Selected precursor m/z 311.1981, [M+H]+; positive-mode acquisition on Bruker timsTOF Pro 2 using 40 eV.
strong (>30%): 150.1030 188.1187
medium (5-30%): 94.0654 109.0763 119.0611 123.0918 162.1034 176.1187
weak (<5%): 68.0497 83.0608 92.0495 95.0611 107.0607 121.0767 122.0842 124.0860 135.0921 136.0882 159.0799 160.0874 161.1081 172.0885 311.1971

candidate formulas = C17H22N6 (+0.7 ppm), C14H23FN6O (-2.9 ppm), C16H27ClN4 (-5.2 ppm), C11H24F2N6O2 (-6.6 ppm); 21 CHNOPSFCl formulas within 10 ppm
formula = C17H22N6
rdbe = 10
smiles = Cc1cc(N2CCN(c3ccnc(C4CC4)n3)CC2)nc(C)n1
name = 4-[4-(2-cyclopropylpyrimidin-4-yl)piperazin-1-yl]-2,6-dimethylpyrimidine
